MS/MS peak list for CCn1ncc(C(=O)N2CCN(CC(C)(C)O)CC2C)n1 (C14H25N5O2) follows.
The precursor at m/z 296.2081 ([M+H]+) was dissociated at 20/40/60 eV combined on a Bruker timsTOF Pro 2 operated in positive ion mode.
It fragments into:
- [69.0092, 4]
- [95.0358, 3] = C3H3N4+
- [96.0198, 37] = C3H2N3O+
- [112.1125, 3] = C7H14N+
- [123.0671, 15] = C5H7N4+
- [124.0511, 70] = C5H6N3O+
- [167.0934, 22] = C7H11N4O+
- [207.1248, 28] = C10H15N4O+
- [221.1403, 18] = C11H17N4O+
- [235.1562, 8] = C12H19N4O+
- [278.1986, 100] = C14H24N5O+
- [296.2090, 72] = C14H26N5O2+
Collision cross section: 174.8
